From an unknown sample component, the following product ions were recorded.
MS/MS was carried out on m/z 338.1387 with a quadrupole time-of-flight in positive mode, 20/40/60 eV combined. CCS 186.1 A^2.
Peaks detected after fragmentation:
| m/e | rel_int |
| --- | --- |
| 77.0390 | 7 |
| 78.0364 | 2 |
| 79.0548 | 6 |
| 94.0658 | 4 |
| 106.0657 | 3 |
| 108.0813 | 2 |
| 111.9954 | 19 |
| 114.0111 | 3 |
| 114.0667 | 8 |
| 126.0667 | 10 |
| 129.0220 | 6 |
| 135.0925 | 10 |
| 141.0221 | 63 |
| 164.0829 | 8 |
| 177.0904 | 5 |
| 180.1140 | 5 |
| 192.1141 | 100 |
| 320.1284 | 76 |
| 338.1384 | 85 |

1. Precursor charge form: [M+H]+
2. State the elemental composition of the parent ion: C15H21ClN5O2+
3. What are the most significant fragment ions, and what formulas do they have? 320.1284 C15H19ClN5O+; 141.0221 C6H6ClN2+; 135.0925 C8H11N2+; 126.0667 C5H8N3O+; 111.9954 C5H3ClN+
4. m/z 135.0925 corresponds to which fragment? C8H11N2+
5. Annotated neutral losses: H2O (water) to 320.1284
6. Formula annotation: C15H20ClN5O2
7. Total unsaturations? 8
8. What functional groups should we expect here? alcohol; aniline nitrogen; pyridine; aryl chloride
9. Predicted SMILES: Cn1nc(C2CC(O)C(CNc3ccc(Cl)cn3)C2)n(C)c1=O
